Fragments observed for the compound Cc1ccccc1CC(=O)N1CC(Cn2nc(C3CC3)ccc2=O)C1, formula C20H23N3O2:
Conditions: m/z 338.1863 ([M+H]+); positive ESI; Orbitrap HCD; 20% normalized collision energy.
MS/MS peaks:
[70.0648,0.125](C4H8N+) [110.0478,0.035](C5H6N2O+) [137.0707,0.092](C7H9N2O+) [177.1019,0.030](C10H13N2O+) [189.1021,0.282](C11H13N2O+)
[202.1227,0.118](C13H16NO+) [206.1287,0.095](C11H16N3O+) [207.1128,0.240] [338.1864,1.000](C20H24N3O2+)
